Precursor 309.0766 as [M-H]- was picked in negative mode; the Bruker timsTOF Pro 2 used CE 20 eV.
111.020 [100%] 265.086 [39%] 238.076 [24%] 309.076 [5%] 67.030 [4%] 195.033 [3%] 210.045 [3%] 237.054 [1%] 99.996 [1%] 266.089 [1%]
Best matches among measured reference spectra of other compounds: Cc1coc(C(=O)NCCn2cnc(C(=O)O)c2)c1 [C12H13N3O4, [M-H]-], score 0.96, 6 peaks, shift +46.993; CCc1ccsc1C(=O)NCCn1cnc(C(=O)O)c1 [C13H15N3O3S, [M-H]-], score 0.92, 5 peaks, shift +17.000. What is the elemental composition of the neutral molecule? C13H15ClN4O3. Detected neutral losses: CO2 (carbon dioxide) to 265.086. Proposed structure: c1c(Cl)cc(C(=O)NCCn2cnc(C(=O)O)c2)n1CC. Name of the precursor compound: 1-{2-[(4-chloro-1-ethyl-1H-pyrrol-2-yl)formamido]ethyl}-1H-imidazole-4-carboxylic acid.
